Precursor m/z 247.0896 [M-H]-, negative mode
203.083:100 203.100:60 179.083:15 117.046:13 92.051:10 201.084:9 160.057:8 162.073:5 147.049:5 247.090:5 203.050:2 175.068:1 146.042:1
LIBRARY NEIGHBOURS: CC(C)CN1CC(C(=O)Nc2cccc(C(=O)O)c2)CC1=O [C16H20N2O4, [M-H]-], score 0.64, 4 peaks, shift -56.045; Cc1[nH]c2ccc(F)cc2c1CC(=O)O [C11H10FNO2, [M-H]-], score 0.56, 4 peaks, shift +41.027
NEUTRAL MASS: 248.0961
CANDIDATE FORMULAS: C15H17ClO (+0.3 ppm), C6H13FN8S (+0.3 ppm), C10H14F2N2O3 (-1.5 ppm), C13H13FN2O2 (+3.1 ppm), C12H18ClFO2 (-4.3 ppm); 9 CHNOPSFCl formulas within 5 ppm
FORMULA: C13H13FN2O2
FRAGMENTS: 203.100 C12H12FN2-, 201.084 C12H10FN2-, 160.057 C10H7FN-, 117.046 C7H5N2-, 92.051 C6H6N-
INSTRUMENT: Orbitrap ID-X
COLLISION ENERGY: 20% (normalized)
